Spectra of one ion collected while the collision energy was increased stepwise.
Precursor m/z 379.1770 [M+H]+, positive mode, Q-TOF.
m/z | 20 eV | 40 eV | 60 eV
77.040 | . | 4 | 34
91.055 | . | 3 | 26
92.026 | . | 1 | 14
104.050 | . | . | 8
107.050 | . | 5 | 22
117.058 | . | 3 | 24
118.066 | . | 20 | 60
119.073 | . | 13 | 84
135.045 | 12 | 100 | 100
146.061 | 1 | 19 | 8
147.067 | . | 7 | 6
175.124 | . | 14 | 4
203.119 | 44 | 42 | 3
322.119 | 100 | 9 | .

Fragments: 322.119 C18H16N3O3+, 203.119 C12H15N2O+, 175.124 C11H15N2+, 146.061 C9H8NO+, 119.073 C8H9N+, 118.066 C8H8N+, 117.058 C8H7N+, 107.050 C7H7O+
Formula: C21H22N4O3
Smiles: COc1ccc(-c2nc(CNc3cc(C(=O)NC4CC4)ccc3C)no2)cc1
